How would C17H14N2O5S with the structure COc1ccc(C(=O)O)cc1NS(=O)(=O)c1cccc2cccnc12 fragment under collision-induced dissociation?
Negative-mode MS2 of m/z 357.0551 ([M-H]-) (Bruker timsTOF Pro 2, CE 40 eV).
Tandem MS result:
121.0533 [0.16] C7H7NO-
128.0507 [0.41] C9H6N-
144.0455 [0.20]
192.0128 [0.15] C9H6NO2S-
233.0720 [0.32]
234.0797 [1.00]
250.0748 [0.54]
277.0622 [0.35]
